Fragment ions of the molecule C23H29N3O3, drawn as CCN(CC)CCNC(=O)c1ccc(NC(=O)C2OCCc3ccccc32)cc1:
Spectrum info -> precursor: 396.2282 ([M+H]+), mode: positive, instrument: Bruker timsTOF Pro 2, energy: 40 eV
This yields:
{"m_z": [100.112, 105.071, 133.065, 163.087, 164.083, 280.097, 293.129, 295.145, 323.140],
 "rel_int": [35, 27, 999, 264, 55, 87, 24, 177, 978],
 "label": ["C6H14N+", "C8H9+", "C9H9O+", "C9H11N2O+", "", "C17H14NO3+", "C18H17N2O2+", "C18H19N2O2+", "C19H19N2O3+"]}
